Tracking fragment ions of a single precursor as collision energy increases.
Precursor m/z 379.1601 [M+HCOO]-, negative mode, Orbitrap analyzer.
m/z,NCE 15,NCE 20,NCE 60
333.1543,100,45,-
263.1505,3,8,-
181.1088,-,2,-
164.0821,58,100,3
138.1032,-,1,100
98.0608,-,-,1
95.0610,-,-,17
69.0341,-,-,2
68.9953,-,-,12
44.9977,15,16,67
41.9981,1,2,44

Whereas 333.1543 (C14H20F3N4O2-) is the most intense fragment under gentle conditions, 138.1032 (C7H12N3-) prevails under harsh ones.
- Annotated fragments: 333.1543 C14H20F3N4O2-, 164.0821 C8H10N3O-, 138.1032 C7H12N3-, 95.0610 C5H7N2-, 68.9953 CF3-, 41.9981 CNO-
- Anyone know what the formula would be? C14H21F3N4O2
- 2D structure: Cc1cc(CC(C)NC(=O)N2CCC(O)(C(F)(F)F)CC2)n[nH]1
